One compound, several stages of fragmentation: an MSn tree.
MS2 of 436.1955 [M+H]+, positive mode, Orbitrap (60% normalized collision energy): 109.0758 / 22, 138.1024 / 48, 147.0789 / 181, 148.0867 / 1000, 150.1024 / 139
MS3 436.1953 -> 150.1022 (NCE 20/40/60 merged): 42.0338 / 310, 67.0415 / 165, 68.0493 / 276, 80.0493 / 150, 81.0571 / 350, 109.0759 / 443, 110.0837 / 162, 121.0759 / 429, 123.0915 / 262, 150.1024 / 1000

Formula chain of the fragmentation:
C21H25F3N5O2+ -(C13H13F3N2O2)-> C8H12N3+
formula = C21H24F3N5O2
smiles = Cn1c(CNC(=O)C2CCC2)nc2c1CN(C(=O)Nc1ccc(C(F)(F)F)cc1)CC2
